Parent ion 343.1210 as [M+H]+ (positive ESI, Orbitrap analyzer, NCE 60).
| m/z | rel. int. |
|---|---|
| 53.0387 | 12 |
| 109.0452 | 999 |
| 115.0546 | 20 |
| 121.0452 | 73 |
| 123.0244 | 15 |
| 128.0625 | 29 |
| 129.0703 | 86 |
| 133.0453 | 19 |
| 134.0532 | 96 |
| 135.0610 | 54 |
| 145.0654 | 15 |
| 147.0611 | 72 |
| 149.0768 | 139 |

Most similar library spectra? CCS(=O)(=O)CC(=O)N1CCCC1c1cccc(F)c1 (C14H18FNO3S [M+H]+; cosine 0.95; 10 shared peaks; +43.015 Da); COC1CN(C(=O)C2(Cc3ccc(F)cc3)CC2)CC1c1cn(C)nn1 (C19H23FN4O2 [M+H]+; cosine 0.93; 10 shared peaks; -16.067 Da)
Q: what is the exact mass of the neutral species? 342.1128
Composition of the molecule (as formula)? C17H15FN4O3
Which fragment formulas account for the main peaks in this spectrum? 149.0768 C10H10F+; 134.0532 C9H7F+; 109.0452 C7H6F+
Anything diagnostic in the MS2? 109.0452 = fluorobenzyl
Candidate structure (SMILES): Cn1cc(-c2noc(C3(Cc4ccc(F)cc4)CC3)n2)c(=O)[nH]c1=O
